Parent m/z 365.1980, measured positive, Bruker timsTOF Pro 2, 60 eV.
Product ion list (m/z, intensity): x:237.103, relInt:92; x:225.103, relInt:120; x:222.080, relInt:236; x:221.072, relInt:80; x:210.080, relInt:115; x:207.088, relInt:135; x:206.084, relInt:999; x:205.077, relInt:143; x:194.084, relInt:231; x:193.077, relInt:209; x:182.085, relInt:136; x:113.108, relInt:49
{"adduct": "[M+H]+", "formula": "C21H24N4O2", "rdbe": "12", "groups": "lactam, methoxy, tertiary amine, benzene ring, imidazole", "smiles": "COc1ccc(-n2c(CN3CCCNC(=O)C3C)nc3ccccc32)cc1"}
